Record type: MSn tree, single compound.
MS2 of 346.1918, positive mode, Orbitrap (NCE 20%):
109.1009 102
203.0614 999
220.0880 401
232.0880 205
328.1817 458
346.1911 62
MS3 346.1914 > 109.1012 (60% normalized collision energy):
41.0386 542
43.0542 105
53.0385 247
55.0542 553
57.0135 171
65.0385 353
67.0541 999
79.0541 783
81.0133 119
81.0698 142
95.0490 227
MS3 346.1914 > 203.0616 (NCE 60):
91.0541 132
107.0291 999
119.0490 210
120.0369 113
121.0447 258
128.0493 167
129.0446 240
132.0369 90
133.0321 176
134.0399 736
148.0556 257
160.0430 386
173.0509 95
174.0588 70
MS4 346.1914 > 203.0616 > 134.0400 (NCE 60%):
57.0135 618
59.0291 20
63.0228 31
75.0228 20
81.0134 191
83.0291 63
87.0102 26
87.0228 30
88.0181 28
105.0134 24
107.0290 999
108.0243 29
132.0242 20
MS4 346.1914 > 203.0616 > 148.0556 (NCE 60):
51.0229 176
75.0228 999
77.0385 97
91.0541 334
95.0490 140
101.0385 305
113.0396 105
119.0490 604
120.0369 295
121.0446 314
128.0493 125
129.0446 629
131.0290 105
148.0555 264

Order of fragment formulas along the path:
C19H25FN3O2+ -(C11H12FN3O2)-> C8H13+
C19H25FN3O2+ -(C8H17NO)-> C11H8FN2O+ -(C3H3NO)-> C8H5FN+
C19H25FN3O2+ -(C8H17NO)-> C11H8FN2O+ -(C2HNO)-> C9H7FN+
ADDUCT	[M+H]+
FORMULA	C19H24FN3O2
SMILES	Cn1cc(-c2ccc(F)c(C(=O)NCC3(C)CCCCC3O)c2)cn1
